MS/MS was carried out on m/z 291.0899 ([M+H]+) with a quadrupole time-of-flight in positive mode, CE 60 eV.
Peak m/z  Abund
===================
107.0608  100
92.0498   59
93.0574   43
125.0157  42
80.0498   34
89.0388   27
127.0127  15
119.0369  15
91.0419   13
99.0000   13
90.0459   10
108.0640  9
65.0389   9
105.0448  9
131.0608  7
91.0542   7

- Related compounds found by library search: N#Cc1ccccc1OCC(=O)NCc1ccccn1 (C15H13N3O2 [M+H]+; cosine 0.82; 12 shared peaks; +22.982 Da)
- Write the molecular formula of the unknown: C15H15ClN2O2
- Major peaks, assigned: 125.0157 C7H6Cl+, 107.0608 C6H7N2+, 99.0000 C5H4Cl+, 93.0574 C6H7N+, 92.0498 C6H6N+, 91.0419 C6H5N+, 89.0388 C7H5+, 80.0498 C5H6N+
- Notable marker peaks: 125.0157 = chlorobenzyl
- Structure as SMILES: O=C(COc1ccc(Cl)cc1C)NCc1ccccn1
